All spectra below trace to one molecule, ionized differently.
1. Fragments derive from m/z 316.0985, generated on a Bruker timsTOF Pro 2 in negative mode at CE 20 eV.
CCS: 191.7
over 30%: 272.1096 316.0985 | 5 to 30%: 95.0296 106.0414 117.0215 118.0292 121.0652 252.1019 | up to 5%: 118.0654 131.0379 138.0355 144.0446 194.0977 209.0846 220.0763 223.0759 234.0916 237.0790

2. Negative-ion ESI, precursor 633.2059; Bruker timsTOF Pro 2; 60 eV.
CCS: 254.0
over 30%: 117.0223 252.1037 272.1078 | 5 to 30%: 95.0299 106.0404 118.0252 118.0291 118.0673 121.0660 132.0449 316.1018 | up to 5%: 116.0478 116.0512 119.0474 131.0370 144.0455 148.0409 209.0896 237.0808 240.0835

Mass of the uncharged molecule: 317.1058 from 316.0985 as [M-H]-; 317.1066 from 633.2059 as [2M-H]-.
Which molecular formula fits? C17H16FNO4. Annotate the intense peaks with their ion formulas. from the [2M-H]- precursor, 144.0455 C9H6NO-, 132.0449 C8H6NO-, 121.0660 C8H9O-, 117.0223 C7H3NO-, 95.0299 C6H4F-. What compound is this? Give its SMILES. COc1ccccc1CCNC(=O)c1ccc(C(=O)O)cc1F.
